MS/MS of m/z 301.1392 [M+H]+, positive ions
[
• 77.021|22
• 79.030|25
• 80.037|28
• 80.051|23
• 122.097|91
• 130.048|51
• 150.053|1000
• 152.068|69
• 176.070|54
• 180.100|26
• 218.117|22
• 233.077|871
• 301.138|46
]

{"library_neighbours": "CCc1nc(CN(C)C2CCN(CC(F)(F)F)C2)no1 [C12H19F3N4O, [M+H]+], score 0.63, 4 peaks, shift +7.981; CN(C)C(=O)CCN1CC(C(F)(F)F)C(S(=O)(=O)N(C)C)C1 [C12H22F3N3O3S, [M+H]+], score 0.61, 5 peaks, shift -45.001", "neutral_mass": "300.1310", "formula": "C12H15F3N6", "precursor_ion": "C12H16F3N6+", "fragments": "233.077 C7H8F3N6+; 152.068 C6H9F3N+; 150.053 C6H7F3N+", "rdbe": "7", "smiles": "FC(F)(F)CCN(c1ccc2nnnn2n1)C1CCCC1", "name": "N-cyclopentyl-N-(3,3,3-trifluoropropyl)-[1,2,3,4]tetrazolo[1,5-b]pyridazin-6-amine", "instrument": "Bruker timsTOF Pro 2", "collision_energy": "40 eV", "ccs": "166.2"}
